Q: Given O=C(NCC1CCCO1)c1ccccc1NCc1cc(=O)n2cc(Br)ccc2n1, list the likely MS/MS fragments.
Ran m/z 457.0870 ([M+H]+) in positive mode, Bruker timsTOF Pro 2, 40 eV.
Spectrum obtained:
above 30% of base peak: 356.004. 5-30%: 120.045 236.966 328.008 337.993.
